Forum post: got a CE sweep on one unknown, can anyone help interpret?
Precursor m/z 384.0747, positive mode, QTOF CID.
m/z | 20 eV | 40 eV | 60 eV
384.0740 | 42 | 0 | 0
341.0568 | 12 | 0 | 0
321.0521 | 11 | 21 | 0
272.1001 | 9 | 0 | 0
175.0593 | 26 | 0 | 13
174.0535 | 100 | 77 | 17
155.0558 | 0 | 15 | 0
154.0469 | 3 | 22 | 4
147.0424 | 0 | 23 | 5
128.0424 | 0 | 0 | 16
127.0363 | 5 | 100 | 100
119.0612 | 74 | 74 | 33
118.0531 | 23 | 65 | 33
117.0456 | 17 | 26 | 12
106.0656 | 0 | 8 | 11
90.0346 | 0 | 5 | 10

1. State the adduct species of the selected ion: [M+H]+
2. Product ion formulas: 174.0535 C8H7F3N+; 147.0424 C7H6F3+; 106.0656 C7H8N+
3. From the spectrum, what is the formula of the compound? C15H12F3N5O2S
4. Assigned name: N-[4-methyl-3-(trifluoromethyl)phenyl]-3-(1H-1,2,3,4-tetrazol-1-yl)benzene-1-sulfonamide
5. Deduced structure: Cc1ccc(NS(=O)(=O)c2cccc(-n3cnnn3)c2)cc1C(F)(F)F
